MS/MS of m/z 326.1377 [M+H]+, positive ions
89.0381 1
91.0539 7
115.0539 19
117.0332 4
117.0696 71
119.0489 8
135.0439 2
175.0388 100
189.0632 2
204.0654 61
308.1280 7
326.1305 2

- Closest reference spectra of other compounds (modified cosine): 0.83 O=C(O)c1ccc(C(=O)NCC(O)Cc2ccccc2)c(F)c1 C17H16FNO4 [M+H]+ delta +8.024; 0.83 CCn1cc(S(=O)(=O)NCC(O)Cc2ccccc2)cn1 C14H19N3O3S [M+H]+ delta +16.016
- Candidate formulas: C12H21F6NS (+1.6 ppm), C19H19NO4 (-3.0 ppm), C13H24ClNO6 (+3.7 ppm); 24 CHNOPSFCl formulas within 5 ppm
- Formula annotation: C19H19NO4
- What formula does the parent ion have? C19H20NO4+
- Write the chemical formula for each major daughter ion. 204.0654 C11H10NO3+, 175.0388 C10H7O3+, 119.0489 C8H7O+, 117.0696 C9H9+, 115.0539 C9H7+
- Which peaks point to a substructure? 91.0539 = benzyl/tropylium
- Canonical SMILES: COc1cccc2cc(C(=O)NCCC(O)c3ccccc3)oc12
- MS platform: Orbitrap ID-X
- Which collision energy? merged NCE 20/30/60
